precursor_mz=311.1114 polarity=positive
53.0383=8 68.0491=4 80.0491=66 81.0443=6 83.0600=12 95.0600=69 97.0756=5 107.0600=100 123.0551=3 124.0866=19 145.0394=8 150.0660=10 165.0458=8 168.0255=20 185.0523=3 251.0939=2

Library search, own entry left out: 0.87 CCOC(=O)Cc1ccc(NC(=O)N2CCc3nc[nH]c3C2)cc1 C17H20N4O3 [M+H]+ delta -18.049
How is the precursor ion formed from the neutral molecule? [M+H]+
So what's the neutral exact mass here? 310.1041
Write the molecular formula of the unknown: C14H13F3N4O
Which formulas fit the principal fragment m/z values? 168.0255 C8H4F2NO+; 124.0866 C6H10N3+; 107.0600 C6H7N2+; 95.0600 C5H7N2+; 80.0491 C5H6N+
2D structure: O=C(Nc1ccccc1C(F)(F)F)N1CCc2nc[nH]c2C1
Name: N-[2-(TRIFLUOROMETHYL)PHENYL]-1H,4H,5H,6H,7H-IMIDAZO[4,5-C]PYRIDINE-5-CARBOXAMIDE
MS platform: Orbitrap ID-X
Collision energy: NCE 60
